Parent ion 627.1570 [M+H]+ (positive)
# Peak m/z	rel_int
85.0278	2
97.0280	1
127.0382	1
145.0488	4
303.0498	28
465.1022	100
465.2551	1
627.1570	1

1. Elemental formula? C27H30O17
2. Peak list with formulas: 465.1022 C21H21O12+; 303.0498 C15H11O7+; 145.0488 C6H9O4+
3. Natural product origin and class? Shikimates and Phenylpropanoids; Flavonoids; Flavonols
4. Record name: Linocinamarin
5. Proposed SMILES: O=c1c(OC2OC(CO)C(O)C(O)C2O)c(-c2ccc(O)cc2)oc2c(OC3OC(CO)C(O)C(O)C3O)c(O)cc(O)c12
6. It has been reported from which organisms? Rhodiola rosea
7. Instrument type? Orbitrap ID-X
8. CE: 15% (normalized)
